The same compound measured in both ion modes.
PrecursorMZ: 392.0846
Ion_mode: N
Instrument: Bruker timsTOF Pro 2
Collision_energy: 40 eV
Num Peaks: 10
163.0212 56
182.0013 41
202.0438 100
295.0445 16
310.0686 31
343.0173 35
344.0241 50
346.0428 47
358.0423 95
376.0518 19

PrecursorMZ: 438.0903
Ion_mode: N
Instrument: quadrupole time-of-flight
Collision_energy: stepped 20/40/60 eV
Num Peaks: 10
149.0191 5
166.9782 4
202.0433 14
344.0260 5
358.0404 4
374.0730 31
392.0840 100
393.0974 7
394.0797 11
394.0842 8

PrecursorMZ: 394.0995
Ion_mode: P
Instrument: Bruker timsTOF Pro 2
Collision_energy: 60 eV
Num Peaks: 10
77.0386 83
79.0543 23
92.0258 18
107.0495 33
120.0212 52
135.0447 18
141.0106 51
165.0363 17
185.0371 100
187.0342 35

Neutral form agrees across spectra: 393.0919 from 392.0846 as [M-H]-; 393.0921 from 438.0903 as [M+HCOO]-; 393.0922 from 394.0995 as [M+H]+.
formula: C18H20ClN3O3S
fragments: from the [M+H]+ precursor, 185.0371 C9H10ClO2+; 141.0106 C7H6ClO+; 135.0447 C8H7O2+; 107.0495 C7H7O+; 77.0386 C6H5+
smiles: c1csc(-c2cc(NCc3cc(Cl)c(OC)c(OC)c3)n(CCO)n2)c1
